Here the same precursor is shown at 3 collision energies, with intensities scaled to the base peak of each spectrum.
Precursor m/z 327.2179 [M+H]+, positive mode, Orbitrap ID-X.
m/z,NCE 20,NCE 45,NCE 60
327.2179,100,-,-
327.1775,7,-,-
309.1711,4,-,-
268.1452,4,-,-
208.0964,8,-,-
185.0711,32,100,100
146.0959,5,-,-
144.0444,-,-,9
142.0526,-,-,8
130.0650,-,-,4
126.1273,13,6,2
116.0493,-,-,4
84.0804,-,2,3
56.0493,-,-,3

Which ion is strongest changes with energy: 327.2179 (C19H27N4O+) at the low end, 185.0711 (C11H9N2O+) at the high end.
1. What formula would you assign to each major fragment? 185.0711 C11H9N2O+; 126.1273 C8H16N+
2. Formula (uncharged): C19H26N4O
3. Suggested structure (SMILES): CC(C)N1CCC(NC(=O)c2cn(C)nc2-c2ccccc2)CC1
